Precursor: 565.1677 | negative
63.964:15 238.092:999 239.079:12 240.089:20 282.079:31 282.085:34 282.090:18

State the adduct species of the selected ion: [2M-H]-. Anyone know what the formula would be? C13H17NO4S. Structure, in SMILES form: O=C(O)CC1CCCCN1S(=O)(=O)c1ccccc1. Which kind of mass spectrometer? Bruker timsTOF Pro 2. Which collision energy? 40 eV. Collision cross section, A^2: 224.4.
